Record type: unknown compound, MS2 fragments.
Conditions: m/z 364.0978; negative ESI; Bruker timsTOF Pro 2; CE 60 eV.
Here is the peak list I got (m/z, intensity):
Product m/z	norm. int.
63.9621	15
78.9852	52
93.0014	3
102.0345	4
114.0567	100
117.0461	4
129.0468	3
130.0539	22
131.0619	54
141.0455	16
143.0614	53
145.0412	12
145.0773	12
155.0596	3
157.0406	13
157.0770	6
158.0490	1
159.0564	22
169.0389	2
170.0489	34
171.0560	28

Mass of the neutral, [M-H]- basis: 364.0978 + 1.0073 = 365.1051 Da
Only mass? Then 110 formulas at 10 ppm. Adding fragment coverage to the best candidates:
C15H25FNO2PS2 +0.7 ppm, 99%
C14H13F2N7O3 +0.8 ppm, 97%
C16H19N3O5S +1.5 ppm, 100%
C12H26F2NO3PS2 -2.5 ppm, 99%
C14H24NO6PS -3.1 ppm, 100%
Equal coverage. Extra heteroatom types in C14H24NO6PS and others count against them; C16H19N3O5S stands (+1.5 ppm, RDBE 9).
Which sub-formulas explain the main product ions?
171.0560 C10H7N2O-, loss of C6H11NO4S
143.0614 C9H7N2-, loss of C7H11NO5S
131.0619 C8H7N2-, loss of C8H11NO5S
114.0567 C5H8NO2-, loss of C11H10N2O3S
78.9852 CH3O2S-, loss of C15H15N3O3
This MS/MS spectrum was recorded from CS(=O)(=O)Cc1nc2ccccc2n1CC(=O)N1CCCC1C(=O)O, which has the formula C16H19N3O5S.
